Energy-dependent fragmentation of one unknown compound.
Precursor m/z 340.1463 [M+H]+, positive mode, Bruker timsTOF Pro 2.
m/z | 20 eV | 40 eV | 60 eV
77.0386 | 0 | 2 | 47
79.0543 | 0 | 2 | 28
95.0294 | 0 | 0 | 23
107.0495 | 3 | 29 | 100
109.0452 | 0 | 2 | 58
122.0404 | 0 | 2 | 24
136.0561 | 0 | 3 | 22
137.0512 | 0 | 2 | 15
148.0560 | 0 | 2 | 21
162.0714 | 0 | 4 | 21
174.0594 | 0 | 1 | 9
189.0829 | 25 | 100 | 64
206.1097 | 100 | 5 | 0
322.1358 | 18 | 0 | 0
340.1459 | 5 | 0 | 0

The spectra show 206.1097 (C11H13FN3+) as the strongest signal at low energy, with 107.0495 (C7H7O+) taking its place at high energy.
Which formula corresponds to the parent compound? C19H18FN3O2
Can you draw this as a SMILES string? O=C(Cc1ccccc1O)NCCc1ccn(-c2ccc(F)cc2)n1
